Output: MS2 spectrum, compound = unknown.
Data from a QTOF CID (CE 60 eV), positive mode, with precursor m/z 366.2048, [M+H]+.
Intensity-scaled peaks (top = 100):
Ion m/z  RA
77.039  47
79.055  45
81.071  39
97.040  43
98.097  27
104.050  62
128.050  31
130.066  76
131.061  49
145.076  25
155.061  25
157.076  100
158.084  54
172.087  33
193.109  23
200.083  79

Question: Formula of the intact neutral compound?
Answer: C19H23N7O
Question: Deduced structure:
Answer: Cc1nn(-c2ccccc2)cc1NC(=O)N1CCCC(Cn2ccnn2)C1
Question: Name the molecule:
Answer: N-(3-methyl-1-phenyl-1H-pyrazol-4-yl)-3-[(1H-1,2,3-triazol-1-yl)methyl]piperidine-1-carboxamide
